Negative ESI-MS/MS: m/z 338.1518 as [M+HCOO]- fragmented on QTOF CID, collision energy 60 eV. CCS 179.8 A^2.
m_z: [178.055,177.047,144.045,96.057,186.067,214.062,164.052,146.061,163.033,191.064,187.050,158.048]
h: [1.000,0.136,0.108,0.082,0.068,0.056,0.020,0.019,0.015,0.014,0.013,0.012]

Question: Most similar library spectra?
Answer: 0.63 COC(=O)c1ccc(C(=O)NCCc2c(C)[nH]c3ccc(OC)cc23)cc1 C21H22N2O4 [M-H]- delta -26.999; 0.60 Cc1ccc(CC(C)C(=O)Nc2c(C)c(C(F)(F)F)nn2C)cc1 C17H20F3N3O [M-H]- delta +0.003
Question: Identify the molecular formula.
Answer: C15H20FN3O2
Question: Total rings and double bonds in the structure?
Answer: 7
Question: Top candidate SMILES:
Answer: CCC(C)NC(=O)CNc1cc2c(cc1F)NC(=O)CC2
Question: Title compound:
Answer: N-(butan-2-yl)-2-[(7-fluoro-2-oxo-1,2,3,4-tetrahydroquinolin-6-yl)amino]acetamide
